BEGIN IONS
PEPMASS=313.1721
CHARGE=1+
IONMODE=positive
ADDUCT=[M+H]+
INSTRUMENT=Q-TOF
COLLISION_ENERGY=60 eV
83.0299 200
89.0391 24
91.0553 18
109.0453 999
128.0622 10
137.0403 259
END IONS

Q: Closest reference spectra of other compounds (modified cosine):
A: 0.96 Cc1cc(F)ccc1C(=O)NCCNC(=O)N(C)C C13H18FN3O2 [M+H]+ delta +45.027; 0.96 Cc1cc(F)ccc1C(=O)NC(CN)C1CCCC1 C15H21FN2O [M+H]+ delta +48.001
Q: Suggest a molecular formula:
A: C19H21FN2O
Q: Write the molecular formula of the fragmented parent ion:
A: C19H22FN2O+
Q: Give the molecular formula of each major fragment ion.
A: 137.0403 C8H6FO+; 109.0453 C7H6F+
Q: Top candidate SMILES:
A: Cc1cc(C(=O)N2CC(CN)C(c3ccccc3)C2)ccc1F
Q: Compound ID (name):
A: 1-[(3R,4R)-1-(4-fluoro-3-methylbenzoyl)-4-phenylpyrrolidin-3-yl]methanamine
